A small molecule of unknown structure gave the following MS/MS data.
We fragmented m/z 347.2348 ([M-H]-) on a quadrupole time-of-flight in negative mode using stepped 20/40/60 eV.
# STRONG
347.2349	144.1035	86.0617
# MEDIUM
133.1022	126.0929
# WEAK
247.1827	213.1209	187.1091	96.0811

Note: [M-H]- assumed; M = 347.2348 + 1.0073 = 348.2421 Da.
Candidate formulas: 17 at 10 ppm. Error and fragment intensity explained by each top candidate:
C20H32N2O3 +2.3 ppm, 98%
C14H33N6O2P +5.2 ppm, 97%
C13H29FN8O2 +6.7 ppm, 97%
With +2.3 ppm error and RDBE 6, C20H32N2O3 fits the fragments better than the alternatives.
Product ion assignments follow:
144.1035 C7H14NO2-, loss of C13H17NO
133.1022 C10H13-, loss of C10H18N2O3
126.0929 C7H12NO-, loss of C13H19NO2
86.0617 C4H8NO-, loss of C16H23NO2
Fragmentation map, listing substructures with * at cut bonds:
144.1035 *N(C)CC1(O)CCOCC1
133.1022 *Cc1ccc(C(C)C)cc1
126.0929 *N(C)CC1(*)CCOCC1
86.0617 *CC(C)NC(*)=O
Name: 1-[(4-hydroxyoxan-4-yl)methyl]-1-methyl-3-{1-[4-(propan-2-yl)phenyl]propan-2-yl}urea; Formula: C20H32N2O3; SMILES: CC(Cc1ccc(C(C)C)cc1)NC(=O)N(C)CC1(O)CCOCC1
